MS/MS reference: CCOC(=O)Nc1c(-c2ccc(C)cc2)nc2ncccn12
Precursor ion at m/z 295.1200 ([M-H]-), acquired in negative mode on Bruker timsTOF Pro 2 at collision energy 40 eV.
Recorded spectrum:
- above 30% of base peak: 249.079 [C14H9N4O-]
- 5-30%: 221.083 [C13H9N4-],92.026
- below 5%: 194.072 [C12H8N3-],180.056,169.064
